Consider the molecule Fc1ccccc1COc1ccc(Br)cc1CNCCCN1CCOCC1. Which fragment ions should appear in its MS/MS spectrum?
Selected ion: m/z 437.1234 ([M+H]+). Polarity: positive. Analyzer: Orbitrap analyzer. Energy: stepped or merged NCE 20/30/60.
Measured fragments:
109.044;1.000(C7H6F+)  128.107;0.535(C7H14NO+)  437.123;0.453(C21H27BrFN2O2+)  100.075;0.181(C5H10NO+)  292.997;0.119(C14H11BrFO+)  350.055;0.096(C17H18BrFNO+)  214.079;0.055(C14H11FO+)
